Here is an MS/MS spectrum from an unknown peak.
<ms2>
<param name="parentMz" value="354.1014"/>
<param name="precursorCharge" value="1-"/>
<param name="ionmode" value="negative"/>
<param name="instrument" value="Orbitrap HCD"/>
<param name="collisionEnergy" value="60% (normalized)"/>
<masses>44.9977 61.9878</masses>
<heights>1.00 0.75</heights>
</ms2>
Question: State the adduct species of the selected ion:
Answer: [M+HCOO]-
Question: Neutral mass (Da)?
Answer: 309.1035
Question: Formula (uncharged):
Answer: C15H19NO4S
Question: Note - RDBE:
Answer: 7
Question: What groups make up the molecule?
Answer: amide; sulfone; benzene ring; pyrrolidine
Question: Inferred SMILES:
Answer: CS(=O)(=O)C1CCN(C(=O)Cc2ccc3c(c2)CCO3)C1
